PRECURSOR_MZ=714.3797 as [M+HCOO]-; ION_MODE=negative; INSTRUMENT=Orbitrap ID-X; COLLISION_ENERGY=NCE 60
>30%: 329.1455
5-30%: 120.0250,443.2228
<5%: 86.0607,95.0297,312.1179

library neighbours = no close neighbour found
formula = C35H49F2N7O4
smiles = CCC(CC)(NC(=O)C(C)C)C(=O)NC(CCCN=C(N)N)C(=O)NC1(C(=O)NC(c2ccc(F)cc2)c2ccc(F)cc2)CCCC1
